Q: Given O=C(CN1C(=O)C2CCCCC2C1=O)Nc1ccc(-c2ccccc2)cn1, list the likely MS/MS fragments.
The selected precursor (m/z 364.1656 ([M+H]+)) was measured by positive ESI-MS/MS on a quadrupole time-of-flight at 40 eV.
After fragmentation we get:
166.0870[100.0] 171.0922[55.4] 95.0494[19.5] 110.0967[15.0] 81.0700[14.3] 95.0859[12.7] 138.0915[7.6] 109.0651[6.7]
CCS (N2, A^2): 193.8
